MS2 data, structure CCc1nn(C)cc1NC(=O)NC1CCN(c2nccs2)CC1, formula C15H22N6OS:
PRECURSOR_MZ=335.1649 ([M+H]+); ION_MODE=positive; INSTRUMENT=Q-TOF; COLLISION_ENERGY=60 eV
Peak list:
{[86.0070, 15] <C3H4NS+> | [95.0614, 5] <C5H7N2+> | [99.0148, 4] | [109.0774, 3] <C6H9N2+> | [111.0021, 5] <C4H3N2S+> | [112.0226, 4] <C5H6NS+> | [113.0178, 100] <C4H5N2S+> | [124.0514, 4] <C5H6N3O+> | [125.0178, 3] <C5H5N2S+> | [139.0336, 30] <C6H7N2S+> | [152.0830, 6] <C7H10N3O+> | [167.0649, 6] <C8H11N2S+>}
